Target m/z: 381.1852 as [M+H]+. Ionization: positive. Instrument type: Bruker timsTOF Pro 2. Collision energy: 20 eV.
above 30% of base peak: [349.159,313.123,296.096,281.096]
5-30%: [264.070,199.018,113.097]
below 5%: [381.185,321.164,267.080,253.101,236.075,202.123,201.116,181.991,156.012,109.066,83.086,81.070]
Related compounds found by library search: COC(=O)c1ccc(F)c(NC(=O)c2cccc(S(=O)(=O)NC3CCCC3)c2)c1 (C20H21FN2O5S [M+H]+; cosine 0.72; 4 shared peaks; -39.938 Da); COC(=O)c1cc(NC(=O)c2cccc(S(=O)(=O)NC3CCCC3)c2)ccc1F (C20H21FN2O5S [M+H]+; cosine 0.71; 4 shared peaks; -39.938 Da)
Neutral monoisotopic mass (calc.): 380.1770
Which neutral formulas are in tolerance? C22H27F3S (-1.7 ppm), C19H28N2O4S (+2.5 ppm), C20H21FN6O (+4.8 ppm), C12H20F4N10 (-7.7 ppm); 78 CHNOPSFCl formulas within 10 ppm
Formula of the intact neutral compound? C19H28N2O4S
Product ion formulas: 349.159 C18H25N2O3S+, 313.123 C14H21N2O4S+, 296.096 C14H18NO4S+, 281.096 C13H17N2O3S+, 267.080 C12H15N2O3S+, 264.070 C13H14NO3S+, 201.116 C13H15NO+, 113.097 C7H13O+
Which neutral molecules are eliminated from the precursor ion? CH4O (methanol) to 349.159
Report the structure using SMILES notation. C1CCC(NS(=O)(=O)c2ccc(NC(=O)C3(OC)CCCCC3)cc2)C1
